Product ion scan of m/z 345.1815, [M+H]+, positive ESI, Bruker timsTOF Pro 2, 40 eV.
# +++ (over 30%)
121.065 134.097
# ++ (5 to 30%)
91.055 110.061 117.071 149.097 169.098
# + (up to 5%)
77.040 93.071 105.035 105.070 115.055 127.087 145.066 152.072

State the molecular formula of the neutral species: C19H24N2O4
What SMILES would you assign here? CCC(NC(=O)CCc1c(C)noc1C)(C(=O)OC)c1ccccc1
